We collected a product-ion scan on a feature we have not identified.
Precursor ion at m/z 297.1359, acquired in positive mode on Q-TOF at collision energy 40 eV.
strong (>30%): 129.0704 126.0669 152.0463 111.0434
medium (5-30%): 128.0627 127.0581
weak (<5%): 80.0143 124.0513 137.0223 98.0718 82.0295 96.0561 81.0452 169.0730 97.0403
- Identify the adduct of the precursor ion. [M+H]+
- Candidate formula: C16H16N4O2
- Moieties: methoxy, urea, benzene ring, pyrrolidine
- Suggested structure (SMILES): COc1ccc(NC(=O)N2C3CCC2c2ccccc23)nn1
